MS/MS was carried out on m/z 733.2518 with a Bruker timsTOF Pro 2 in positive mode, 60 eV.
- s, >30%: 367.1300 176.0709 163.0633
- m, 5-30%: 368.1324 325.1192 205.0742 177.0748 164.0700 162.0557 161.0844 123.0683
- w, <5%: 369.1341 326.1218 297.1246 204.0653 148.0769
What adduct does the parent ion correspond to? [2M+H]+
Proposed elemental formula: C20H18N2O5
Main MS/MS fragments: 367.1300 C20H19N2O5+; 325.1192 C18H17N2O4+; 176.0709 C10H10NO2+; 162.0557 C9H8NO2+; 148.0769 C9H10NO+
Candidate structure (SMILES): O=C1CCc2cc(OCC(=O)Oc3ccc4c(c3)CCC(=O)N4)ccc2N1
